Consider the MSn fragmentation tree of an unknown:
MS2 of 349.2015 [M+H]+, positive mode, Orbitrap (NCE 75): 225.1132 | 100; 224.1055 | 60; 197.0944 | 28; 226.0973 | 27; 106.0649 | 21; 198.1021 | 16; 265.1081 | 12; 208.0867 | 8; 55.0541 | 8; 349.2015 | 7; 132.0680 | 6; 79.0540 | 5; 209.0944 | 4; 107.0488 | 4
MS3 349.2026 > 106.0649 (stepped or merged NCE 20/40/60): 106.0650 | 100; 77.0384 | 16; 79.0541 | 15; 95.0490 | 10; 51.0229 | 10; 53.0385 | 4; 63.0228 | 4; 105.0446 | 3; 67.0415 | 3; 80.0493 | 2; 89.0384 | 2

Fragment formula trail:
C21H25N4O+ -(C14H17N3O)-> C7H8N+
formula: C21H24N4O
smiles: c1(C)ccn2cc(-c3ccc(NC(=O)CCC4CCCC4)cc3)nc2n1
name: 3-CYCLOPENTYL-N-(4-{7-METHYLIMIDAZO[1,2-A]PYRIMIDIN-2-YL}PHENYL)PROPANAMIDE
